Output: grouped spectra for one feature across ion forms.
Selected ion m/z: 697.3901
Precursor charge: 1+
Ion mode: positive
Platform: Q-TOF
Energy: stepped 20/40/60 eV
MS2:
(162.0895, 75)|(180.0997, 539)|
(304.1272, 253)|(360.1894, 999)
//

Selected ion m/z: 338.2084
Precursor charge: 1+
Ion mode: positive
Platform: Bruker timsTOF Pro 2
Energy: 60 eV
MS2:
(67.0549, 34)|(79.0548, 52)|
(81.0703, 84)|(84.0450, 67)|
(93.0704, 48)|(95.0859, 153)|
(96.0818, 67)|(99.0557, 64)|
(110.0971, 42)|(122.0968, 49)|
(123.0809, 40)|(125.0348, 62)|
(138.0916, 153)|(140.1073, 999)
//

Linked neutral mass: 337.2004 from 697.3901 as [2M+Na]+; 337.2011 from 338.2084 as [M+H]+
formula: C17H27N3O4
fragments: from the [M+H]+ precursor, 140.1073 C8H14NO+; 138.0916 C8H12NO+; 95.0859 C7H11+; 84.0450 C4H6NO+; 81.0703 C6H9+
smiles: Cc1cc(NC(=O)N2CCCCC2CCC(=O)OC(C)(C)C)no1
